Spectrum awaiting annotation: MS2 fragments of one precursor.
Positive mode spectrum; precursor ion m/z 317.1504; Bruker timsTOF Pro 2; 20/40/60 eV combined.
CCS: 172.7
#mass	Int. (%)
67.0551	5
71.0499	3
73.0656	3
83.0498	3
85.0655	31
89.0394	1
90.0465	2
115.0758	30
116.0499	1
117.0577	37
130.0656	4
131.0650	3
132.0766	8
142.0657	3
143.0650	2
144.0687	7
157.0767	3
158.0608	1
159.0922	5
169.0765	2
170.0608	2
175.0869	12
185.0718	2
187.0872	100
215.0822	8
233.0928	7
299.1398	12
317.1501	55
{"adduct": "[M+H]+", "fragments": "299.1398 C17H19N2O3+; 215.0822 C12H11N2O2+; 187.0872 C11H11N2O+; 175.0869 C10H11N2O+; 132.0766 C6H12O3+; 117.0577 C8H7N+; 115.0758 C6H11O2+; 85.0655 C5H9O+", "formula": "C17H20N2O4", "rdbe": "9", "groups": "amide; benzene ring", "name": "N-[2-(5-methyl-1,3-oxazol-2-yl)phenyl]-2-[(oxolan-2-yl)methoxy]acetamide", "smiles": "Cc1cnc(-c2ccccc2NC(=O)COCC2CCCO2)o1"}
